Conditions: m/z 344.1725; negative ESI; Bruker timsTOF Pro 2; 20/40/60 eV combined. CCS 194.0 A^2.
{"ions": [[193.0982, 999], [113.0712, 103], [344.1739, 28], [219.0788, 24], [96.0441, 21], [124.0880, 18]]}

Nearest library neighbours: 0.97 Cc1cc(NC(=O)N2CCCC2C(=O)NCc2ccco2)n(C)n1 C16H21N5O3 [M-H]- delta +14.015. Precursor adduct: [M-H]-. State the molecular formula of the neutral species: C17H23N5O3. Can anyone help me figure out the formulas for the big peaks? 193.0982 C10H13N2O2-; 113.0712 C5H9N2O-. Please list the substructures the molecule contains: amide; urea; pyrrolidine; furan; pyrazole. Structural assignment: CCc1cc(NC(=O)N2CCCC2C(=O)NCc2ccco2)n(C)n1.
